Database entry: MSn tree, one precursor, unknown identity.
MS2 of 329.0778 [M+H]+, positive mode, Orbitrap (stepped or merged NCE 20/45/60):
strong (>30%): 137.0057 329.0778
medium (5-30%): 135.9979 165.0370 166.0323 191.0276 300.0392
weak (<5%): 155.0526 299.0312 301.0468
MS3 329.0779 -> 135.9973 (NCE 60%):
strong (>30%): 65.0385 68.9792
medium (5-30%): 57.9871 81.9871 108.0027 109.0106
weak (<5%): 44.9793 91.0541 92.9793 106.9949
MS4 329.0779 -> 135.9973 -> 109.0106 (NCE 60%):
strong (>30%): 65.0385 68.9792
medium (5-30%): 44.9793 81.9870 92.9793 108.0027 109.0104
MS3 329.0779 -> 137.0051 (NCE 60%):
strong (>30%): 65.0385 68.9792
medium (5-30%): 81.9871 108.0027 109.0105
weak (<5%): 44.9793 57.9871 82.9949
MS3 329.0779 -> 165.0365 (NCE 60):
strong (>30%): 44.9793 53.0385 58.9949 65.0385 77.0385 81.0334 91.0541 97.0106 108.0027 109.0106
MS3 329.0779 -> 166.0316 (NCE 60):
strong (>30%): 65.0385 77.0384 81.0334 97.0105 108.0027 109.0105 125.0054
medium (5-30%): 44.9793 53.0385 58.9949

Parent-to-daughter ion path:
C17H17N2OS2+ -(C10H13N2S)-> C7H4OS+
C17H17N2OS2+ -(C10H12N2S)-> C7H5OS+
C17H17N2OS2+ -(C8H8N2S)-> C9H9OS+
C17H17N2OS2+ -(C9H9NS)-> C8H8NOS+
FORMULA	C17H16N2OS2
SMILES	CCSc1cccc(C(=O)Nc2ccc3nc(C)sc3c2)c1
